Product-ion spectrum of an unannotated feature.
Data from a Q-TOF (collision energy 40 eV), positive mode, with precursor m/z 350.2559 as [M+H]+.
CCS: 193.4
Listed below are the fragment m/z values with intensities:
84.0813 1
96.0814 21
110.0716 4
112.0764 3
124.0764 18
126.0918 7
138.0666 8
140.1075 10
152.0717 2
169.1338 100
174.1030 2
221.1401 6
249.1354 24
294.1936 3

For [M+H]+ the neutral molecule weighs 350.2559 - 1.0073 = 349.2486.
Only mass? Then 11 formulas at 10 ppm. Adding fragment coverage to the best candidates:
C15H32FN5O3 -0.8 ppm, 90%
C16H36N3O3P -2.3 ppm, 83%
C18H31N5O2 +2.4 ppm, 100%
C13H32ClN9 +4.9 ppm, 87%
With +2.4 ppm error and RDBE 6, C18H31N5O2 fits the fragments better than the alternatives.
Breaking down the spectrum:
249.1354 C12H17N4O2+, loss of C6H15N
169.1338 C9H17N2O+, loss of C9H15N3O
140.1075 C8H14NO+, loss of C10H18N4O
138.0666 C6H8N3O+, loss of C12H24N2O
126.0918 C7H12NO+, loss of C11H20N4O
124.0764 C7H10NO+, loss of C11H22N4O
96.0814 C6H10N+, loss of C12H22N4O2
Portions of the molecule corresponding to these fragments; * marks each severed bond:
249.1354 *C(=O)C1CCN(CC(=O)Nc2cc(C)nn2*)CC1
169.1338 *CN1CCC(C(=O)N(C)C)CC1
140.1075 *CCC(CC*)C(=O)N(C)C
138.0666 *CC(=O)Nc1cc(C)nn1*
The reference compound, Cc1cc(NC(=O)CN2CCC(C(=O)N(C)C)CC2)n(C(C)(C)C)n1, has the formula C18H31N5O2.
